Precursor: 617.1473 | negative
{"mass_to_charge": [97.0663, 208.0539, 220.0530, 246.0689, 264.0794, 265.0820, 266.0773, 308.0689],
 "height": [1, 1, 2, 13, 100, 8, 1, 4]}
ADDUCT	[2M-H]-
NEUTRAL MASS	309.0768
FORMULA	C15H16ClNO4
FRAGMENTS	308.0689 C15H15ClNO4-; 264.0794 C14H15ClNO2-; 246.0689 C14H13ClNO-
GROUPS	carboxylic acid, amide, benzene ring, aryl chloride
SMILES	OC(=O)C(NC(=O)C1CC2CCC1O2)c1ccc(Cl)cc1
INSTRUMENT	Bruker timsTOF Pro 2
COLLISION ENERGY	40 eV
CCS	244.4
